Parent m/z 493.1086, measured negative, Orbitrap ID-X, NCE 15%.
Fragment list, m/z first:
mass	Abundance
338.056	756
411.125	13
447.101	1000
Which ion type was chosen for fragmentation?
[M+HCOO]-
Write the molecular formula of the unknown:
C24H18ClFN4O2
NEUTRAL_LOSSES:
CH2O2 (formic acid from the adduct) to 447.101
Likely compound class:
Organoheterocyclic compounds > Diazanaphthalenes > Benzodiazines
Exam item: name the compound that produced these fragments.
Allitinib
Output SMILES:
C=CC(=O)Nc1ccc2ncnc(Nc3ccc(OCc4cccc(F)c4)c(Cl)c3)c2c1
